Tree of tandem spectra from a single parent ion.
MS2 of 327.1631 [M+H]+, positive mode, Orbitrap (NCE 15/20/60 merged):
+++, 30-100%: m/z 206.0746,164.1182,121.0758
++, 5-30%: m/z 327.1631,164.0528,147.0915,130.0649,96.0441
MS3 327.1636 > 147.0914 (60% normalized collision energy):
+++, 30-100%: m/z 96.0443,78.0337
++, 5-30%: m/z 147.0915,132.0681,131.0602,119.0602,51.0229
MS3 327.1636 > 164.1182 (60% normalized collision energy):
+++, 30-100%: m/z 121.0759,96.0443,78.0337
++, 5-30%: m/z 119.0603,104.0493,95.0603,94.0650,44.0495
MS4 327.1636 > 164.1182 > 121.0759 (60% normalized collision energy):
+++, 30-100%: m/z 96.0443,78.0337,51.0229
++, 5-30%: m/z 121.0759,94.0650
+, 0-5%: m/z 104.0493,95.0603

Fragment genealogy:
C18H23N4S+ -(C9H12N2S)-> C9H11N2+
C18H23N4S+ -(C9H9NS)-> C9H14N3+ -(C2H5N)-> C7H9N2+
formula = C18H22N4S
smiles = n1ccccc1N1CCN(C(=S)Nc2ccc(C)cc2C)CC1
